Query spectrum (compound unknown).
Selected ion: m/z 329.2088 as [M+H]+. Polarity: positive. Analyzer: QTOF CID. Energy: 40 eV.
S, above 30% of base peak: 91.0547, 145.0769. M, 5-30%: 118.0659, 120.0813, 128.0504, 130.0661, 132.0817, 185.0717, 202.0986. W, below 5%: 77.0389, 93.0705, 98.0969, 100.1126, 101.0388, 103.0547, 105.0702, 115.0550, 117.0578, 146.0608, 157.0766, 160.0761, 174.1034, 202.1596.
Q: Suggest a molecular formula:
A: C17H24N6O
Q: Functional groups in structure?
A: amide, tertiary amine, benzene ring, piperidine
Q: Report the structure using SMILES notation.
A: CC1CCN(Cc2ccc(CNC(=O)Cn3cnnn3)cc2)CC1
Q: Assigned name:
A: N-({4-[(4-methylpiperidin-1-yl)methyl]phenyl}methyl)-2-(1H-1,2,3,4-tetrazol-1-yl)acetamide
